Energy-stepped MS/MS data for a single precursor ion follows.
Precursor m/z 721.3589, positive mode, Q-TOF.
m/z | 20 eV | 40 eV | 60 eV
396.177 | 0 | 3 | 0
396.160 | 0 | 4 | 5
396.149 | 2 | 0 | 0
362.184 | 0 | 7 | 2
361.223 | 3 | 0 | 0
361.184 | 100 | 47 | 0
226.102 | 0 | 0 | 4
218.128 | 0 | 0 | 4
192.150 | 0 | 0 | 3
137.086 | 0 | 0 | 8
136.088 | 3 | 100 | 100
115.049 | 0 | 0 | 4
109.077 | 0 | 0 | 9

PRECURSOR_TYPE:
[2M+H]+
What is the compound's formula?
C19H22F2N4O
Translate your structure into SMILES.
Cn1ncc2c1CCNC2C(=O)N1CCC(c2ccc(F)cc2F)CC1
What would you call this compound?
4-(2,4-difluorophenyl)-1-{1-methyl-1H,4H,5H,6H,7H-pyrazolo[4,3-c]pyridine-4-carbonyl}piperidine
